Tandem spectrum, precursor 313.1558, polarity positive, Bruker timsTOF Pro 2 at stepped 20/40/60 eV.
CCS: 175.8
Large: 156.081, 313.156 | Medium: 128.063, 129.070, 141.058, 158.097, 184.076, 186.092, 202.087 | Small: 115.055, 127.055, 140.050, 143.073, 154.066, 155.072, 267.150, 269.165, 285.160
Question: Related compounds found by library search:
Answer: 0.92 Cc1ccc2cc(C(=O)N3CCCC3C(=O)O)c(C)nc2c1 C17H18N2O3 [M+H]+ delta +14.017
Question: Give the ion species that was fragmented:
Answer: [M+H]+
Question: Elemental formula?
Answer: C18H20N2O3
Question: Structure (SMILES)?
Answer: Cc1ccc2nc(C)c(C(=O)N3CCCCC3C(=O)O)cc2c1
